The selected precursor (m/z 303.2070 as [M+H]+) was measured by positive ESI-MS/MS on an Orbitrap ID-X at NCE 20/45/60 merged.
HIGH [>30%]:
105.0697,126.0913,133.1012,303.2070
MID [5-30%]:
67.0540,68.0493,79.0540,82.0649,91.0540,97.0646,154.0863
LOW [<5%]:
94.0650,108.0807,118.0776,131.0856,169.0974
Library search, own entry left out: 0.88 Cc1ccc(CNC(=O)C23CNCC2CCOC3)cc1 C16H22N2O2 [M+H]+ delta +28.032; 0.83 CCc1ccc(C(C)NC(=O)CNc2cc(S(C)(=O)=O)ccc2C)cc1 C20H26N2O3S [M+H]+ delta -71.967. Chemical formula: C18H26N2O2. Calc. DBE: 7. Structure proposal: CC(C)c1ccc(CNC(=O)C23CCOCC2CNC3)cc1.
